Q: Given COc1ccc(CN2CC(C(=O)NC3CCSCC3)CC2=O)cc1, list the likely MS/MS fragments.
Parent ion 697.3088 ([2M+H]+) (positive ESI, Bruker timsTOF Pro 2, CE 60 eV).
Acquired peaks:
DOMINANT (> 30 %)	121.065
INTERMEDIATE (5–30 %)	143.081 / 212.074
